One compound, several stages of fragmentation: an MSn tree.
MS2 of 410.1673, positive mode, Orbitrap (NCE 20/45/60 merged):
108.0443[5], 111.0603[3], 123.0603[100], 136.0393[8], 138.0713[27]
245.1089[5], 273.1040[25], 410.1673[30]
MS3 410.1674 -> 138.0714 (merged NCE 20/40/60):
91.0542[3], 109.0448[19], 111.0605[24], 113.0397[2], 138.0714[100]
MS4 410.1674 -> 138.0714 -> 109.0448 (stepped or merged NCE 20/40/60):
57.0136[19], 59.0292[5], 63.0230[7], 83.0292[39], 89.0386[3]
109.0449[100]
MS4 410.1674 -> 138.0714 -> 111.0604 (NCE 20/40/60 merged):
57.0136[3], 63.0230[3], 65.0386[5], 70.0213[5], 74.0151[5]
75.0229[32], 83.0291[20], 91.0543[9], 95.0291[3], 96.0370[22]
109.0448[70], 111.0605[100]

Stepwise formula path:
C23H22F2N3O2+ -(C15H13FN2O2)-> C8H9FN+ -(CH3N)-> C7H6F+
C23H22F2N3O2+ -(C15H13FN2O2)-> C8H9FN+ -(CHN)-> C7H8F+
{"adduct": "[M+H]+", "formula": "C23H21F2N3O2", "smiles": "Cc1cc(CNC(=O)c2cncc(C(=O)NCc3ccc(F)c(C)c3)c2)ccc1F"}
